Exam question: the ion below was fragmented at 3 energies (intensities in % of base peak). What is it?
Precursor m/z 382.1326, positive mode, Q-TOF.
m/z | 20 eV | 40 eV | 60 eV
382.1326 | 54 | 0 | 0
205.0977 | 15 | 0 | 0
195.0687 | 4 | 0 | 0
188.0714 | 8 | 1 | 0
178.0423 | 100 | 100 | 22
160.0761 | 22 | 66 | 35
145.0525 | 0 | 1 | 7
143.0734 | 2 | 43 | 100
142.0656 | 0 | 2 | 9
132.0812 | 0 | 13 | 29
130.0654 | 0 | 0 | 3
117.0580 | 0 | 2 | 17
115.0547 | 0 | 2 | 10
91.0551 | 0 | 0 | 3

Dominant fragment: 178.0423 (C10H9ClN+) at low energy, 143.0734 (C10H9N+) at high energy.
Question: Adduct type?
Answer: [M+H]+
Question: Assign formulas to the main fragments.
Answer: 205.0977 C11H13N2O2+, 178.0423 C10H9ClN+, 160.0761 C10H10NO+, 143.0734 C10H9N+, 132.0812 C9H10N+, 117.0580 C8H7N+, 115.0547 C9H7+
Question: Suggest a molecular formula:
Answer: C21H20ClN3O2
Question: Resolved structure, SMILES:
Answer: CN1C(=O)CC(C(=O)NCCc2c[nH]c3cc(Cl)ccc23)c2ccccc21
